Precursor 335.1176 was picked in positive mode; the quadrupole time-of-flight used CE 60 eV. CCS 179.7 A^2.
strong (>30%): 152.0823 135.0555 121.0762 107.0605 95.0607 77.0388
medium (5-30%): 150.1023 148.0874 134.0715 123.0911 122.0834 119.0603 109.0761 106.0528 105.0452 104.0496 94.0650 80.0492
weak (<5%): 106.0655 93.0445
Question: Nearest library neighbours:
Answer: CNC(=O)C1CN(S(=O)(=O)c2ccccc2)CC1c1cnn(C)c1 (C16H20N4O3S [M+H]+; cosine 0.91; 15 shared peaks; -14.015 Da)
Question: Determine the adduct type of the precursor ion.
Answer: [M+H]+
Question: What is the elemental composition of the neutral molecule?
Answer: C15H18N4O3S
Question: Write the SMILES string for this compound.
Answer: c1c(C2CN(S(=O)(=O)c3ccccc3)CC2C(N)=O)cnn1C
Question: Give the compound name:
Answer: (3R,4S)-1-(benzenesulfonyl)-4-(1-methyl-1H-pyrazol-4-yl)pyrrolidine-3-carboxamide
